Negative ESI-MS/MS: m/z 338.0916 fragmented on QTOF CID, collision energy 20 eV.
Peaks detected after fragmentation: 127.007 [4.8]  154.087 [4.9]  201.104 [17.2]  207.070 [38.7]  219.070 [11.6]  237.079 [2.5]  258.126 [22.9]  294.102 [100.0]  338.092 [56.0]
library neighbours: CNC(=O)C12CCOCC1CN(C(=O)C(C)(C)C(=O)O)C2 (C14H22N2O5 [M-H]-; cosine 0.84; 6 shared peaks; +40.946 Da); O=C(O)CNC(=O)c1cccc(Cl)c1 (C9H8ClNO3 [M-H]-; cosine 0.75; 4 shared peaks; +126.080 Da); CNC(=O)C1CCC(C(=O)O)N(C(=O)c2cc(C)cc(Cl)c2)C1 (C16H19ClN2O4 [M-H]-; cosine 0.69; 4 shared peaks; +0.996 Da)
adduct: [M-H]-
formula: C15H18ClN3O4
fragments: 294.102 C14H17ClN3O2-, 258.126 C14H16N3O2-, 207.070 C11H12ClN2-
neutral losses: CO2 (carbon dioxide) to 294.102
smiles: CNC(=O)C12CCOCC1CN(c1ncc(C(=O)O)cc1Cl)C2
